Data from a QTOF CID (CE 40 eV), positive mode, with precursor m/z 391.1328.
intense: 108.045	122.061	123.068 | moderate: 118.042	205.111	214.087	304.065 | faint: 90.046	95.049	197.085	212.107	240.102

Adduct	[M+H]+
Formula	C19H22N2O5S
Fragments	123.068 C7H9NO+; 122.061 C7H8NO+; 108.045 C6H6NO+
Smiles	COc1ccc(NS(=O)(=O)c2cc(C(=O)N3CCOCC3)ccc2C)cc1
